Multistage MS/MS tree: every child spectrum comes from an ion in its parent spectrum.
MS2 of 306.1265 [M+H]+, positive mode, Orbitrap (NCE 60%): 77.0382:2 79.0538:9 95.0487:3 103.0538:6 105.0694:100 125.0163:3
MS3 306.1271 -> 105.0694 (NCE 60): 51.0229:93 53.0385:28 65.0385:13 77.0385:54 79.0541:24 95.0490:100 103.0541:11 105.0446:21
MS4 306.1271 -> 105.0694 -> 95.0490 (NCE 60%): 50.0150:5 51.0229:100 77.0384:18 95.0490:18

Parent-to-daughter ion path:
C15H20N3O2S+ -(C7H11N3O2S)-> C8H9+
Formula: C15H19N3O2S
Smiles: CNC(=O)Cn1c(CO)cnc1SCc1ccccc1C
